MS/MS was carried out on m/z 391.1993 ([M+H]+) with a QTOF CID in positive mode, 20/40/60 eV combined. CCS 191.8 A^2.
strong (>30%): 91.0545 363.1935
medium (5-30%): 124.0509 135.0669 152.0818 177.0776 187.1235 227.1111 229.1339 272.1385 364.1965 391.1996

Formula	C20H22N8O
Smiles	n1c(C)c(C2COCCN2c2nccn3nnnc23)c(C)n1Cc1ccccc1
